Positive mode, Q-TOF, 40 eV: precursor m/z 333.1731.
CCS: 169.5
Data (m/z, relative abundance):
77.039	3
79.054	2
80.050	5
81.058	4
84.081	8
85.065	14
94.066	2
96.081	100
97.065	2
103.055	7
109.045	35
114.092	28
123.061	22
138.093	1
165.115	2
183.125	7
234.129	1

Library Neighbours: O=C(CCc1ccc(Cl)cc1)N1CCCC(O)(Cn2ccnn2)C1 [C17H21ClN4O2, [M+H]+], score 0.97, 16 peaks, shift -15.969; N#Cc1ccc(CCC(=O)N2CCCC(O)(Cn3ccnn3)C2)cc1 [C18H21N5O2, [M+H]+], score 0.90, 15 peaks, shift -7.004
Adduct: [M+H]+
Formula: C17H21FN4O2
Fragments: 123.061 C8H8F+, 114.092 C6H12NO+, 109.045 C7H6F+, 96.081 C6H10N+, 85.065 C5H9O+
Smiles: O=C(CCc1ccc(F)cc1)N1CCCC(O)(Cn2ccnn2)C1
